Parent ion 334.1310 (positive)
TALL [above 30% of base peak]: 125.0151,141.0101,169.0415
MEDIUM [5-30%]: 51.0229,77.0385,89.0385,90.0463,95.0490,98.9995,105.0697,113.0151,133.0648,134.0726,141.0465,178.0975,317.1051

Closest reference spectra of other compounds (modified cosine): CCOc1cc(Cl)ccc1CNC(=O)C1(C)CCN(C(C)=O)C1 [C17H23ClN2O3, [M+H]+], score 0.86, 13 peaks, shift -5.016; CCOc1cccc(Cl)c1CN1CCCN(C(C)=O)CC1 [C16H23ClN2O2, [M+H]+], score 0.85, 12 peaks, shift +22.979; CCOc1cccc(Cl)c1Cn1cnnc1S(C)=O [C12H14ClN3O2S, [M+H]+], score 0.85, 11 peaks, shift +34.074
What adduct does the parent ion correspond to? [M+H]+
Candidate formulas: C14H24Cl2F3N (-0.2 ppm), C12H20ClF4N3O (+1.9 ppm), C12H25F2NO3S2 (-2.0 ppm), C17H20ClN3O2 (-2.0 ppm), C9H22Cl2FN7O (-2.9 ppm); 29 CHNOPSFCl formulas within 5 ppm
Elemental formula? C17H20ClN3O2
Can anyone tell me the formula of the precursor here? C17H21ClN3O2+
Which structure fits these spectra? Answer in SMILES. CCOc1cc(Cl)ccc1CNC(=O)c1cc(C2CC2)n(C)n1
MS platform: Orbitrap ID-X, MSn scans merged into one pseudo-MS2
Collision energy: stepped or merged NCE 15/20/40/60
